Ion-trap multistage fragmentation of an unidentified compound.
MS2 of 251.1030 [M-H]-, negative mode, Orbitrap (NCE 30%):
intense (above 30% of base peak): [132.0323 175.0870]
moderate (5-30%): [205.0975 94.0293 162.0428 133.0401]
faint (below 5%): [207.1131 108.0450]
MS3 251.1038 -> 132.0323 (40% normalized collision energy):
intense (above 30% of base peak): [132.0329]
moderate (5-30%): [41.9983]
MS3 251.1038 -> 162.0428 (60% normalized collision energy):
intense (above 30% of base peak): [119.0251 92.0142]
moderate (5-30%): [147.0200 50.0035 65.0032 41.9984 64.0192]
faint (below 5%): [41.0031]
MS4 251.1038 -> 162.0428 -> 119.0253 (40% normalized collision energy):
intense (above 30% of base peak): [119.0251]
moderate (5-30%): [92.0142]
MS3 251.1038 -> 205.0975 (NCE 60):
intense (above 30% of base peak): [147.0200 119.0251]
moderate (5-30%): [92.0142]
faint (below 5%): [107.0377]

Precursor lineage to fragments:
C12H15N2O4- -(C5H11O3)-> C7H4N2O-
C12H15N2O4- -(C4H9O2)-> C8H6N2O2- -(C2H3O)-> C6H3N2O-
C12H15N2O4- -(CH2O2)-> C11H13N2O2-
1. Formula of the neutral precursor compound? C12H16N2O4
2. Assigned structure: CCCN(CC(=O)O)C(=O)c1cccnc1OC
